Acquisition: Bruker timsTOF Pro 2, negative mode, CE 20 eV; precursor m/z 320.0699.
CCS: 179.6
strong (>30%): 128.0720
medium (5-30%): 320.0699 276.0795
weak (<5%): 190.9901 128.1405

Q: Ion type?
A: [M-H]-
Q: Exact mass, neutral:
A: 321.0768
Q: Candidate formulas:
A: C9H16ClN7O2S (-0.9 ppm), C16H16ClNO4 (+1.2 ppm), C11H22ClF2NOS2 (-8.6 ppm), C10H14F2N5O3P (-9.5 ppm); 73 CHNOPSFCl formulas within 10 ppm
Q: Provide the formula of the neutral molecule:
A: C16H16ClNO4
Q: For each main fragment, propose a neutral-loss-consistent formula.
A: 276.0795 C15H15ClNO2-, 190.9901 C10H4ClO2-, 128.0720 C6H10NO2-
Q: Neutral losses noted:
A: CO2 (carbon dioxide) to 276.0795
Q: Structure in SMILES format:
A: O=C(Cc1coc2cc(Cl)ccc12)NC(CC1CC1)C(=O)O
